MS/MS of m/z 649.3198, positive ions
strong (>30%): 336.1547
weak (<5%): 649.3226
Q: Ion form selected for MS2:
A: [2M+Na]+
Q: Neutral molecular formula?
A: C15H19N7O
Q: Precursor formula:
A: C30H38N14NaO2+
Q: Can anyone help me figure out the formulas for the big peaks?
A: 336.1547 C15H19N7NaO+
Q: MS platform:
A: Bruker timsTOF Pro 2
Q: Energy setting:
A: 20/40/60 eV combined
Q: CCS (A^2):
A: 275.4
